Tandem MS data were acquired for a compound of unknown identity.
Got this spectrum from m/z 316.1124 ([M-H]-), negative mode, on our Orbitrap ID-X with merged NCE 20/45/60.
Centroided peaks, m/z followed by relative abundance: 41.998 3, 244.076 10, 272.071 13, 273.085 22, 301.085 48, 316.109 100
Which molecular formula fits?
C16H19N3O2S
Structure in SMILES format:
CC(C)(C)c1ccc(NC(=O)CSc2nccc(=O)[nH]2)cc1
